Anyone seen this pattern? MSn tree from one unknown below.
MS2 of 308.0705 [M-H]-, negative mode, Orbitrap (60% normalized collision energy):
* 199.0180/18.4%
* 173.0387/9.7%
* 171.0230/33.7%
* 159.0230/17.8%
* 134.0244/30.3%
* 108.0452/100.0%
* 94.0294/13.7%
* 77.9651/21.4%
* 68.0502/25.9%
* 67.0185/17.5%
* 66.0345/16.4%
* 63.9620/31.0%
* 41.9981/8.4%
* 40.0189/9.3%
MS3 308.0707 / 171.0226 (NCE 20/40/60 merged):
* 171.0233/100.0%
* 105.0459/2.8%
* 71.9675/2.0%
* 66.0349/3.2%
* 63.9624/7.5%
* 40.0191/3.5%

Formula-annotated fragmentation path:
C13H14N3O4S-, minus C7H7NO2 gives C6H7N2O2S-
- Assigned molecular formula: C13H15N3O4S
- Structure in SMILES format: CC1=NS(=O)(=O)NC(C)=C1CC(=O)Nc1cccc(O)c1
